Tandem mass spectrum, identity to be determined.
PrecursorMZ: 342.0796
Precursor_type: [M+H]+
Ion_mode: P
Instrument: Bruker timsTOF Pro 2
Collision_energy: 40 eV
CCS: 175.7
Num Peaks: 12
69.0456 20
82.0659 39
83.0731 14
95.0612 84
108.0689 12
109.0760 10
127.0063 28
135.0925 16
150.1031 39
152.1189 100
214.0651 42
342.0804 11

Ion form [M+H]+; neutral M computed as 342.0796 - 1.0073 = 341.0723.
88 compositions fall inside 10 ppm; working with C13H16ClN5O2S (+2.9 ppm; RDBE 8).
Candidate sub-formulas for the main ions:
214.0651 C8H12N3O2S+, loss of C5H5ClN2
152.1189 C8H14N3+, loss of C5H3ClN2O2S
150.1031 C8H12N3+, loss of C5H5ClN2O2S
127.0063 C5H4ClN2+, loss of C8H13N3O2S
95.0612 C5H7N2+, loss of C8H10ClN3O2S
82.0659 C5H8N+, loss of C8H9ClN4O2S
69.0456 C3H5N2+, loss of C10H12ClN3O2S
The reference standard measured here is 5-chloro-3-{[4-(1H-imidazol-2-yl)piperidin-1-yl]sulfonyl}pyridin-2-amine, C13H16ClN5O2S, Nc1ncc(Cl)cc1S(=O)(=O)N1CCC(c2ncc[nH]2)CC1.
